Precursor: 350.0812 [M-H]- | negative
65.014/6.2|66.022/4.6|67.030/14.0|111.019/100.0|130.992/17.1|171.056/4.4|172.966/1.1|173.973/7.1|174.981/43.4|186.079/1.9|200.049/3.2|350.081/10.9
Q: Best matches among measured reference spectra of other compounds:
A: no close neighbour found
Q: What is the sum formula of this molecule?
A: C15H17N3O5S
Q: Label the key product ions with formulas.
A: 174.981 C4H3N2O4S-, 130.992 C3H3N2O2S-, 111.019 C4H3N2O2-
Q: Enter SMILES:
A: COc1ccccc1CN(C1CC1)S(=O)(=O)c1[nH]ncc1C(=O)O
Q: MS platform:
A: Orbitrap ID-X
Q: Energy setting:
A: NCE 30%
